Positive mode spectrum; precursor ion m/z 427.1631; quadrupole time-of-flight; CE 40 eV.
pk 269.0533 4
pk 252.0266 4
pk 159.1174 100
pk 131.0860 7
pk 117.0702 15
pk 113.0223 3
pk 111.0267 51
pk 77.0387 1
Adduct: [M+H]+
Formula: C22H26N4OS2
Smiles: CC(NC(=O)CSc1nncn1CCc1cccs1)c1ccc2c(c1)CCCC2
